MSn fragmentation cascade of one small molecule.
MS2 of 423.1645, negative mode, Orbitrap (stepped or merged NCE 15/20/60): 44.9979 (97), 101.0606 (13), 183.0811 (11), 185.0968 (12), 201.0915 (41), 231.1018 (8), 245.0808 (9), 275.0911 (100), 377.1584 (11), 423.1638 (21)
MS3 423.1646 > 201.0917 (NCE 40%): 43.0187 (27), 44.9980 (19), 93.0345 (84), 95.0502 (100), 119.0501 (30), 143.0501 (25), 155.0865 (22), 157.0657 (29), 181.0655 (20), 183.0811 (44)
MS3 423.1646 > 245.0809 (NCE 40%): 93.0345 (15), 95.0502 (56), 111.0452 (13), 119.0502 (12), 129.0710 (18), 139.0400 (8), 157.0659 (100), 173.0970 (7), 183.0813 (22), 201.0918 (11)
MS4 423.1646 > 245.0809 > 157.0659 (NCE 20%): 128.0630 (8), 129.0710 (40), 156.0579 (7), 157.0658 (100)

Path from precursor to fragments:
C21H27O9- -(C8H14O7)-> C13H13O2-
C21H27O9- -(C7H14O5)-> C14H13O4-
Q: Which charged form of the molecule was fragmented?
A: [M+HCOO]-
Q: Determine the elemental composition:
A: C20H26O7
Q: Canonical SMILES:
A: C=C1C(=O)OC2C=C(CO)CCC=C(C=O)C(O)C(OC(=O)C(C)CC)C12
Q: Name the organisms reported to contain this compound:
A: Lecocarpus pinnatifidus, Acanthospermum hispidum
